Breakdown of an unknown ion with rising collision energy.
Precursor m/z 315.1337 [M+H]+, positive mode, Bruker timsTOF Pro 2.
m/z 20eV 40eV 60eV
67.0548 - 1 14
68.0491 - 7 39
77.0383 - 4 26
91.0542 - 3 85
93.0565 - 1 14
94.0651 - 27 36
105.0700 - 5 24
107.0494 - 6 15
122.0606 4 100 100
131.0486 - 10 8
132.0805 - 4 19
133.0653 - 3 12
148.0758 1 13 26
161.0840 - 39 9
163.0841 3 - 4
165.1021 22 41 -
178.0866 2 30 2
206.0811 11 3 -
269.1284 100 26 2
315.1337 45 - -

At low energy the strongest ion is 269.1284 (C16H17N2O2+), but at high energy 122.0606 (C7H8NO+) outgrows it.
1. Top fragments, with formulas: 269.1284 C16H17N2O2+, 206.0811 C11H12NO3+, 178.0866 C10H12NO2+, 165.1021 C9H13N2O+, 161.0840 C10H11NO+, 148.0758 C9H10NO+, 133.0653 C9H9O+, 132.0805 C9H10N+
2. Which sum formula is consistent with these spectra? C17H18N2O4
3. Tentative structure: O=C(O)C1c2ccccc2OCCN1Cc1cc(C2CC2)no1
